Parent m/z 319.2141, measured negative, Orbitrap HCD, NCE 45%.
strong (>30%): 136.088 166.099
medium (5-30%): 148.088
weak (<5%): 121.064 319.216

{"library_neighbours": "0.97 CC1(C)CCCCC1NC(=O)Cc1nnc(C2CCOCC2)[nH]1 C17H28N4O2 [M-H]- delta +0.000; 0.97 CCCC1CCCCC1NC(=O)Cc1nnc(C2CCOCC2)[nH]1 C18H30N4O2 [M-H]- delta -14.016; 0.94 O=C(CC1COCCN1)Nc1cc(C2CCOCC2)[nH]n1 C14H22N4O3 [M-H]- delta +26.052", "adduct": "[M-H]-", "neutral_mass": "320.2212", "formula": "C17H28N4O2", "smiles": "C1COCCC1c1n[nH]c(CC(=O)NCCCC2CCCC2)n1"}
